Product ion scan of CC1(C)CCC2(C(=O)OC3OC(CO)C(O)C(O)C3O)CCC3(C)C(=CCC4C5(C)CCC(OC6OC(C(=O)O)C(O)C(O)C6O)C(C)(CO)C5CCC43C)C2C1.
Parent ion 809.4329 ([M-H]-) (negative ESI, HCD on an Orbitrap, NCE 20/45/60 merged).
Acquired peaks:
809.4332 (7, C42H65O15-), 471.3460 (13, C30H47O4-), 157.0137 (10, C6H5O5-), 129.0189 (6, C5H5O4-), 115.0034 (6, C4H3O4-), 113.0241 (99, C5H5O3-), 99.0084 (15, C4H3O3-), 95.0135 (6, C5H3O2-), 87.0085 (12, C3H3O3-), 85.0292 (89, C4H5O2-), 75.0084 (100, C2H3O3-), 72.9927 (8, C2HO3-), 71.0135 (24, C3H3O2-), 59.0135 (12, C2H3O2-), 57.0342 (10, C3H5O-)
